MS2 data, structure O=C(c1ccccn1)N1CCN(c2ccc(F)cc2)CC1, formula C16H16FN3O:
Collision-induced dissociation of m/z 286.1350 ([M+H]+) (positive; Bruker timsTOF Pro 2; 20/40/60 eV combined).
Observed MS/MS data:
mz:149.0715 ab:100 C8H9N2O+, mz:78.0339 ab:93 C5H4N+, mz:286.1351 ab:30 C16H17FN3O+, mz:243.0934 ab:25 C14H12FN2O+, mz:105.0450 ab:18 C6H5N2+, mz:106.0291 ab:17 C6H4NO+, mz:175.0874 ab:13 C10H11N2O+, mz:268.1248 ab:13 C16H15FN3+
